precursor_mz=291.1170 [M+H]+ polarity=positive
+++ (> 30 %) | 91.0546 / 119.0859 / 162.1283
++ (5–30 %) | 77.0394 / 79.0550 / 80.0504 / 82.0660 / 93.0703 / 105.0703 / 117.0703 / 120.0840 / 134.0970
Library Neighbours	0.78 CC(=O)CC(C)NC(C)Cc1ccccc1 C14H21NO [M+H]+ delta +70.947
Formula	C15H18N2O2S
Precursor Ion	C15H19N2O2S+
Fragments	162.1283 C11H16N+; 134.0970 C9H12N+; 119.0859 C9H11+; 105.0703 C8H9+; 93.0703 C7H9+; 91.0546 C7H7+; 82.0660 C5H8N+; 79.0550 C6H7+
Groups	carboxylic acid, tertiary amine, pyrrolidine, thiazole
Smiles	O=C(O)c1csc(CN2CC3C4C=CC(CC4)C3C2)n1
Instrument	Bruker timsTOF Pro 2
Collision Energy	60 eV
Ccs	164.0
